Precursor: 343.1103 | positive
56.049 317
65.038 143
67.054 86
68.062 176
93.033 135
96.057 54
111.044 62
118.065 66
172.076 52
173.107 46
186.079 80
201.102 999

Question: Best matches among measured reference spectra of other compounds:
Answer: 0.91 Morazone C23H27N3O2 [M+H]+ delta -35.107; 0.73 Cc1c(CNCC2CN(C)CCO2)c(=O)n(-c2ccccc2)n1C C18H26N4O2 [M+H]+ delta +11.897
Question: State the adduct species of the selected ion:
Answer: [M+H]+
Question: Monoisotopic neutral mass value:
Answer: 342.1038
Question: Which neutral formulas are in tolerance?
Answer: C10H19F5N2O3S (-1.8 ppm), C11H15FN8O2S (+2.2 ppm), C18H18N2O3S (-2.3 ppm), C13H21F2O6P (-4.0 ppm), C10H16F6N2O4 (+4.7 ppm); 47 CHNOPSFCl formulas within 5 ppm
Question: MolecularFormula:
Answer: C18H18N2O3S
Question: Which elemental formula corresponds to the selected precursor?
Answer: C18H19N2O3S+
Question: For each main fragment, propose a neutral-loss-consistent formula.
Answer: 201.102 C12H13N2O+, 186.079 C11H10N2O+, 172.076 C11H10NO+
Question: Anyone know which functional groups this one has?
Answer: sulfone, benzene ring, pyrazole
Question: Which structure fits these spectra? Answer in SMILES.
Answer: Cc1c(CS(=O)(=O)c2ccccc2)c(=O)n(-c2ccccc2)n1C
Question: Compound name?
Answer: 1,5-dimethyl-2-phenyl-4-[(phenylsulfonyl)methyl]-1,2-dihydro-3H-pyrazol-3-one
Question: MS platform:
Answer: Orbitrap ID-X
Question: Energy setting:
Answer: NCE 60
